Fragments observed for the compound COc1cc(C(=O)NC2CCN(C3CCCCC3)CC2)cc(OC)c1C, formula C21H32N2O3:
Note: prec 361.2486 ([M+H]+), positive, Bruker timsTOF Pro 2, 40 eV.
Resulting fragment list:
# mz	Intensity
179.0714	100.0
166.1597	19.8
151.0762	10.2
84.0817	6.8
361.2505	6.6
123.0811	4.5
262.1449	3.6
91.0549	3.4
136.0524	2.0
